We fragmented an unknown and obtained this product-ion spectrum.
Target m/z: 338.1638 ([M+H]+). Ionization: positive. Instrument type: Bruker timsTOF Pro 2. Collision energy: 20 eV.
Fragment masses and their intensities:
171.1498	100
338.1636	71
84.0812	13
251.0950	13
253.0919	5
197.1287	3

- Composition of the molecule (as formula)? C17H24ClN3O2
- Give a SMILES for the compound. O=C(NCc1cccc(Cl)c1)N1CCCC1CN1CCOCC1
